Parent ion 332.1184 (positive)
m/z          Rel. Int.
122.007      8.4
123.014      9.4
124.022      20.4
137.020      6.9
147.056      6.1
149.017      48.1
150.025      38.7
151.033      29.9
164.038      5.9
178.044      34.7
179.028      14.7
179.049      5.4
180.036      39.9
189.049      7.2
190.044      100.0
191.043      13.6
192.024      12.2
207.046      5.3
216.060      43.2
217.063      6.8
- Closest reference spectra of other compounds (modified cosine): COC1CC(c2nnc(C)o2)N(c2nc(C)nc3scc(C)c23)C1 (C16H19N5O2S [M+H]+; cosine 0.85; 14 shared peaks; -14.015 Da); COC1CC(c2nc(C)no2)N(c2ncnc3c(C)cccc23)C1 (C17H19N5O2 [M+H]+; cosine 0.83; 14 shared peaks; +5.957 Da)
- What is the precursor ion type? [M+H]+
- MolecularFormula: C15H17N5O2S
- Annotated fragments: 216.060 C11H10N3S+; 190.044 C9H8N3S+; 178.044 C8H8N3S+; 150.025 C7H6N2S+; 149.017 C7H5N2S+
- Substructures: methoxy; pyrrolidine; thiophene; pyrimidine
- Report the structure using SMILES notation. COC1CC(c2nnc(C)o2)N(c2ncnc3sc(C)cc23)C1
- Instrument: Bruker timsTOF Pro 2
- Collision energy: 60 eV
- Collision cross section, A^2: 175.1
